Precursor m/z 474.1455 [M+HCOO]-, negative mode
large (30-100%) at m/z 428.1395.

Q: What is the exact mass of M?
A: 429.1471
Q: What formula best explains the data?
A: C20H23N5O4S
Q: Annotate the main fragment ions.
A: 428.1395 C20H22N5O4S-
Q: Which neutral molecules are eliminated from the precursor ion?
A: CH2O2 (formic acid from the adduct) to 428.1395
Q: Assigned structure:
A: CCn1cnc(S(=O)(=O)N2CCC(C(=O)Nc3cccc(-c4ccno4)c3)CC2)c1
Q: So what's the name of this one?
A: 1-[(1-ETHYL-1H-IMIDAZOL-4-YL)SULFONYL]-N-[3-(1,2-OXAZOL-5-YL)PHENYL]PIPERIDINE-4-CARBOXAMIDE
Q: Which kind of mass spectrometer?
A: Orbitrap ID-X
Q: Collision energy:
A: 15% (normalized)
